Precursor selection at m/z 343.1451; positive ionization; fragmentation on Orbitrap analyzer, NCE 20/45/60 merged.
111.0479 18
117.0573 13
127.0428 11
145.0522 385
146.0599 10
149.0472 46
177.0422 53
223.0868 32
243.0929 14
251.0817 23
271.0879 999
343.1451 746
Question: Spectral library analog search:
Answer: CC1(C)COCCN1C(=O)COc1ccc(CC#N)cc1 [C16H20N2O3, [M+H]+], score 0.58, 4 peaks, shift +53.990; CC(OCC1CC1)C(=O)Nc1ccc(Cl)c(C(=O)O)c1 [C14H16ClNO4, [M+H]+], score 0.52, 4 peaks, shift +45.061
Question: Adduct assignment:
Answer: [M+H]+
Question: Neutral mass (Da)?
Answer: 342.1380
Question: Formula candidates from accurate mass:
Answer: C19H19FN2O3 (-0.4 ppm), C9H17F3N8O3 (+0.7 ppm), C10H22N4O9 (-2.5 ppm), C22H18N2O2 (+2.9 ppm); 33 CHNOPSFCl formulas within 5 ppm
Question: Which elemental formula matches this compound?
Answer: C19H19FN2O3
Question: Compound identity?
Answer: 1-((4-(4-amino-2-fluorophenoxy)quinolin-7-yl)oxy)-2-methylpropan-2-ol
Question: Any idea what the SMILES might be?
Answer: CC(C)(O)COc1ccc2c(Oc3ccc(N)cc3F)ccnc2c1
